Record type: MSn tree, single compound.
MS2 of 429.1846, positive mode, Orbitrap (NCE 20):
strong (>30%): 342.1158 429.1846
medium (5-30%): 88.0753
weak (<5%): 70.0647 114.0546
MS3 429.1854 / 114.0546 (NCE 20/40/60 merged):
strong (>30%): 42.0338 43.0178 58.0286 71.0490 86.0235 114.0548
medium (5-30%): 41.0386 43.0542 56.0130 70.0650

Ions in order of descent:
C21H23F2N6O2+, minus C16H15F2N5 gives C5H8NO2+
Question: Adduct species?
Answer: [M+H]+
Question: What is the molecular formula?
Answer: C21H22F2N6O2
Question: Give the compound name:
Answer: Larotrectinib
Question: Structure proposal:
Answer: O=C(Nc1cnn2ccc(N3CCCC3c3cc(F)ccc3F)nc12)N1CCC(O)C1
